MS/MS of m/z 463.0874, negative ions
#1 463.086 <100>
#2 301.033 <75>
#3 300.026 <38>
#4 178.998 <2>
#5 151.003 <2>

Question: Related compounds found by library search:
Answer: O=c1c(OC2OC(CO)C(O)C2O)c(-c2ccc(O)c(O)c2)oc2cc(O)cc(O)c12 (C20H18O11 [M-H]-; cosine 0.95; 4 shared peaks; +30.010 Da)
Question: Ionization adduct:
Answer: [M-H]-
Question: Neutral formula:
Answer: C21H20O12
Question: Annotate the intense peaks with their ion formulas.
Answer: 301.033 C15H9O7-, 300.026 C15H8O7-
Question: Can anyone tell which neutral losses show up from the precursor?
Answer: C6H10O5 (an anhydrohexose) to 301.033
Question: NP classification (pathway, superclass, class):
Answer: Shikimates and Phenylpropanoids; Flavonoids
Question: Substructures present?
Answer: phenol; alcohol; glycoside; benzene ring
Question: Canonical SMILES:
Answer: O=c1c(OC2OC(CO)C(O)C(O)C2O)c(-c2ccc(O)c(O)c2)oc2cc(O)cc(O)c12
Question: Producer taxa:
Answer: Hypericum perforatum, Malus pumila, Malus domestica, Crataegus monogyna, among others
Question: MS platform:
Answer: Orbitrap ID-X
Question: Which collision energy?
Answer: NCE 20%
